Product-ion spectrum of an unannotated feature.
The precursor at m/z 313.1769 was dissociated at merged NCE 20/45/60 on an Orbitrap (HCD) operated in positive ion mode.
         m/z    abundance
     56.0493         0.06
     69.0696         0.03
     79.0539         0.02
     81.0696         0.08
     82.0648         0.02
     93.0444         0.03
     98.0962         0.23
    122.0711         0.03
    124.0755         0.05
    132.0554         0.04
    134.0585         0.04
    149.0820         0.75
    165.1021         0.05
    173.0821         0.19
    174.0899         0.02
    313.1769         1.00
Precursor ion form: [M+H]+
MONOISOTOPIC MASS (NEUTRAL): 312.1699
Write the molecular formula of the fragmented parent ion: C16H21N6O+
Which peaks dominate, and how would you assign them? 173.0821 C9H9N4+; 165.1021 C9H13N2O+; 149.0820 C7H9N4+; 134.0585 C6H6N4+; 124.0755 C7H10NO+; 98.0962 C6H12N+; 81.0696 C6H9+; 56.0493 C3H6N+
m/z 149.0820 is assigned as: C7H9N4+
Loss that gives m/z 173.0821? C7H12N2O
Formula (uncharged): C16H20N6O
Compute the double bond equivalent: 10
Assigned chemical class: Piperidines / N-acylpiperidines
Groups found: amide, aniline nitrogen, nitrile, piperidine, pyrimidine
What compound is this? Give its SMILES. CC1CCN(C(=O)CC#N)CC1N(C)c1ncnc2[nH]ccc12
Title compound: Tofacitinib
